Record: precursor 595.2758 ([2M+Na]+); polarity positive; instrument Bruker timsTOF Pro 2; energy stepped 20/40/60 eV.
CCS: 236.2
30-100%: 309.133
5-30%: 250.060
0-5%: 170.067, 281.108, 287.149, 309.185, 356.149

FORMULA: C15H18N4O2
SMILES: CCc1cccnc1-c1noc(C2(C(=O)NC)CCC2)n1
NAME: 1-[3-(3-ethylpyridin-2-yl)-1,2,4-oxadiazol-5-yl]-N-methylcyclobutane-1-carboxamide
